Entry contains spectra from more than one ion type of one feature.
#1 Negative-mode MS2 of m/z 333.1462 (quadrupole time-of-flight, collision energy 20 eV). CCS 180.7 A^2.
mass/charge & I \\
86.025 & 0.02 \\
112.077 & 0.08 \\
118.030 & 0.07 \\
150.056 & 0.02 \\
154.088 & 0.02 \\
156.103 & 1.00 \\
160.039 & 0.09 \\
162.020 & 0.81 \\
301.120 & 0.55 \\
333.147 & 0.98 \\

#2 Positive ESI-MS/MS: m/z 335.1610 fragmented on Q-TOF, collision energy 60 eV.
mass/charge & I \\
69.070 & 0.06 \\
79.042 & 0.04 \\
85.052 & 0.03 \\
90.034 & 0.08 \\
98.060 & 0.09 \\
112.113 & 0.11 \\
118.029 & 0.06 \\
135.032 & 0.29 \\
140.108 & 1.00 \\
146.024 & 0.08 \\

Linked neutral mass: 334.1535 from 333.1462 as [M-H]-; 334.1537 from 335.1610 as [M+H]+
FORMULA	C17H22N2O5
FRAGMENTS	from the [M+H]+ precursor, 146.024 C8H4NO2+; 140.108 C8H14NO+; 135.032 C7H5NO2+; 112.113 C7H14N+; 98.060 C5H8NO+
SMILES	COC(=O)Nc1cccc(C(=O)OCCN2CCCCCC2=O)c1
